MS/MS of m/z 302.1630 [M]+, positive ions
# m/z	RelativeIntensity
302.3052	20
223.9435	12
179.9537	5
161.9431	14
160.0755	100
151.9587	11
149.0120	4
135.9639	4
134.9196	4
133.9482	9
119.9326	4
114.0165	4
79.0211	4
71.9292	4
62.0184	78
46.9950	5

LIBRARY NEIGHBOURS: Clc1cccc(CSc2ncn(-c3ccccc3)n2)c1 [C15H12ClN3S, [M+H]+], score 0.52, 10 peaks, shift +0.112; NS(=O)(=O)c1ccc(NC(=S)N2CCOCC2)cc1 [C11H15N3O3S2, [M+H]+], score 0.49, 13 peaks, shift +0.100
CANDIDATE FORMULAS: C10H22N8OS (-0.6 ppm), C8H24FN6O3P (+1.3 ppm), C17H22N2O3 (+1.7 ppm), C15H24F2N2S (+2.4 ppm), C12H23ClN6O (+4.5 ppm); 12 CHNOPSFCl formulas within 5 ppm
FORMULA: C17H22N2O3
RDBE: 8
INSTRUMENT: Orbitrap ID-X
COLLISION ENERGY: NCE 30%
